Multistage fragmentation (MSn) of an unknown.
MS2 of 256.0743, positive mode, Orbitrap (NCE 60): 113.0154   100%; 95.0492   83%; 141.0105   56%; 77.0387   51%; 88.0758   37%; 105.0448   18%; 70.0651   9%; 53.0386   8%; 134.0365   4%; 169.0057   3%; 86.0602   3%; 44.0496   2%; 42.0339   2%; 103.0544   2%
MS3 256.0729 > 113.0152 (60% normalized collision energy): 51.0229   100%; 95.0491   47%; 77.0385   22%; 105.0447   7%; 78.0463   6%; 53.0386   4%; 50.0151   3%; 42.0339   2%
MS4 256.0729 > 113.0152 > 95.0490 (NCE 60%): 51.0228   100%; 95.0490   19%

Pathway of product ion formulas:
C12H15ClNO3+ -(C6H9NO3)-> C6H6Cl+
Precursor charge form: [M+H]+. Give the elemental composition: C12H14ClNO3. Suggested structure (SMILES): O=C(O)C(c1ccc(Cl)cc1)N1CCOCC1.
